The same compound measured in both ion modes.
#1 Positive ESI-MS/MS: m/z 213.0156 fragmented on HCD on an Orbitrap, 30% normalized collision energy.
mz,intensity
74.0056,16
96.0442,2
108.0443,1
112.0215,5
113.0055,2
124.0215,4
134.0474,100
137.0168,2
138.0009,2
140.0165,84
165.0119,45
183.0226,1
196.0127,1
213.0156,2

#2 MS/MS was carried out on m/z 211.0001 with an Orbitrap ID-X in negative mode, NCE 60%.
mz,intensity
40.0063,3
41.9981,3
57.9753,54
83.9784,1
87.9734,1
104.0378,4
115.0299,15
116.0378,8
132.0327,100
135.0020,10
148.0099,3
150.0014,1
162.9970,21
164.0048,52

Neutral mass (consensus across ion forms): 212.0083 from 213.0156 as [M+H]+, 212.0074 from 211.0001 as [M-H]-
{"formula": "C8H8N2OS2", "fragments": "from the [M-H]- precursor, 164.0048 C7H4N2OS-, 162.9970 C7H3N2OS-, 135.0020 C6H3N2S-, 115.0299 C7H3N2-, 57.9753 CNS-", "smiles": "CSC1=N[S+]([O-])c2ccccc2N1"}
